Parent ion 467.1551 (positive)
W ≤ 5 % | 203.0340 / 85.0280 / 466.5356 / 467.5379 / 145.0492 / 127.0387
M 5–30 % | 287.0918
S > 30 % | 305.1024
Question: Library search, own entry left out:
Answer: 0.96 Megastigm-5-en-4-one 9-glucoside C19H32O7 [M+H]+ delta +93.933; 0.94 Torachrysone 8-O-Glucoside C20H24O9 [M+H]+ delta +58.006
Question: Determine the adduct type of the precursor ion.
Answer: [M+H]+
Question: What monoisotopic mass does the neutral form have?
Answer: 466.1475
Question: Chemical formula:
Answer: C22H26O11
Question: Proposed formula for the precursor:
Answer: C22H27O11+
Question: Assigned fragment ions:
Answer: 305.1024 C16H17O6+; 287.0918 C16H15O5+; 203.0340 C11H7O4+; 85.0280 C4H5O2+
Question: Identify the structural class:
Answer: Coumarins and derivatives / Furanocoumarins
Question: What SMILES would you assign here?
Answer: CC(C)(OC1OC(CO)C(O)C(O)C1O)C(O)COc1c2ccoc2cc2oc(=O)ccc12
Question: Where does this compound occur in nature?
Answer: Prangos pabularia
Question: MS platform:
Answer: Orbitrap ID-X
Question: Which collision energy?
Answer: 20% (normalized)
